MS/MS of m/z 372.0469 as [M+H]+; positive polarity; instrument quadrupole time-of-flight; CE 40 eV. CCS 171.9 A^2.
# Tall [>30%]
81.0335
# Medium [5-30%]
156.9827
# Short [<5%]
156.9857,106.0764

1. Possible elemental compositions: C16H15ClFNO4S (+0.5 ppm), C12H14ClN7OS2 (+1.7 ppm), C17H11ClFN5S (-3.1 ppm), C19H11ClFNO4 (+9.6 ppm); 154 CHNOPSFCl formulas within 10 ppm
2. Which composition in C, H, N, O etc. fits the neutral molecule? C16H15ClFNO4S
3. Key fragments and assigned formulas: 156.9857 C7H3ClFO+; 81.0335 C5H5O+
4. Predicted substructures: amide; sulfone; benzene ring; furan; aryl fluoride; aryl chloride
5. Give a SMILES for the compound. O=C(c1c(F)cccc1Cl)N(Cc1ccco1)C1CCS(=O)(=O)C1
